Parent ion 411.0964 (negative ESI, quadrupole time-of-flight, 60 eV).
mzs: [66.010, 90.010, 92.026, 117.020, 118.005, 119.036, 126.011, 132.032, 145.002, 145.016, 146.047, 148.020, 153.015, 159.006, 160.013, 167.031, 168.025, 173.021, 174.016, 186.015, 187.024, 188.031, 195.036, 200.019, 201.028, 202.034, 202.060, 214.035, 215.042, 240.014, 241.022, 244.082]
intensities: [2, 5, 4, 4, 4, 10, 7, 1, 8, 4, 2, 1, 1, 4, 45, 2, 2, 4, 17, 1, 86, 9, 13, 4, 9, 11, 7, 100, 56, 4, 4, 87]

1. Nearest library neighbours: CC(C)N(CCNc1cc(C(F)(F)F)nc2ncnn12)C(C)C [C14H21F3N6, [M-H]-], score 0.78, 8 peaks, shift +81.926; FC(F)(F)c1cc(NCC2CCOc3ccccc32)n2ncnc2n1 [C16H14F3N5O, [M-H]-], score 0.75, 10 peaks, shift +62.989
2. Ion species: [M-H]-
3. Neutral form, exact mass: 412.1026
4. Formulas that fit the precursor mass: C13H22Cl2N6O5 (+1.9 ppm), C17H16ClF3N6O (+2.6 ppm), C14H16F4N4O6 (+7.5 ppm); 246 CHNOPSFCl formulas within 10 ppm
5. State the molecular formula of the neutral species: C17H16ClF3N6O
6. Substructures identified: amide; benzene ring; pyrimidine; trifluoromethyl; aryl chloride
7. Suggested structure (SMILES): CCCN(CC(=O)Nc1ccc(Cl)cc1)c1cc(C(F)(F)F)nc2ncnn12
